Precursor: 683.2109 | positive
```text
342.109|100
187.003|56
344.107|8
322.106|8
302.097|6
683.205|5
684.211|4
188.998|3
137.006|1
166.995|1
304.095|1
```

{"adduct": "[2M+H]+", "formula": "C15H17F2N3O2S", "smiles": "CN1C(=O)NC2CN(C(=O)c3ccc(SC(F)F)cc3)CCC21", "instrument": "Bruker timsTOF Pro 2", "collision_energy": "stepped 20/40/60 eV", "ccs": "256.1"}
